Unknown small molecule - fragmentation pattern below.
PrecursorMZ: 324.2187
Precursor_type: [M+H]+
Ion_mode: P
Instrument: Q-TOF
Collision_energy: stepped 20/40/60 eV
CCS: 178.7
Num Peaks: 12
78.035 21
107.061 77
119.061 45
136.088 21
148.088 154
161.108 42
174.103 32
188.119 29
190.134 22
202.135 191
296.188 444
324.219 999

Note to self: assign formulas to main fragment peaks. 296.188 C17H22N5+; 202.135 C12H16N3+; 148.088 C8H10N3+. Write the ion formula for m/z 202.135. C12H16N3+. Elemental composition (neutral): C19H25N5. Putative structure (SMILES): C1CN(c2cc(C)nc(C3CCC3)n2)CC1CNc1ccccn1.
